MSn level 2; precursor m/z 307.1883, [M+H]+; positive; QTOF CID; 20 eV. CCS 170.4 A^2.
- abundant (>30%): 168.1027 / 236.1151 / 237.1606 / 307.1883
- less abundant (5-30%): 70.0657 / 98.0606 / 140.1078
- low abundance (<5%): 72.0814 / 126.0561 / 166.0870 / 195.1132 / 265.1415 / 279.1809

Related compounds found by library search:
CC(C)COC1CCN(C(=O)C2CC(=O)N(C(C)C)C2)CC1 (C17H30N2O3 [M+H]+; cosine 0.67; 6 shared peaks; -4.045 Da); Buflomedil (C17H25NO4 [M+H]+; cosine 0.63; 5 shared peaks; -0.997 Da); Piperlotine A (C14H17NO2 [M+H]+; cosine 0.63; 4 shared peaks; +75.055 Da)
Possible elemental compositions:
C16H25F3O2 (+1.2 ppm), C14H22N6O2 (+2.0 ppm), C12H27N4O3P (-3.4 ppm), C16H31ClOS (+8.5 ppm), C9H20F2N10 (-9.9 ppm); 20 CHNOPSFCl formulas within 10 ppm
Best-fit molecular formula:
C14H22N6O2
Which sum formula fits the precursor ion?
C14H23N6O2+
Can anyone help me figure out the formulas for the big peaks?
237.1606 C13H21N2O2+; 236.1151 C10H14N5O2+; 168.1027 C9H14NO2+
Peaks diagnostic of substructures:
70.0657 = pyrrolinium (proline/pyrrolidine immonium)
What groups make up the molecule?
amide, lactam, pyrrolidine
Annotation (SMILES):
CC(C)N1CC(C(=O)N2CCCC2c2nnn[nH]2)CCC1=O
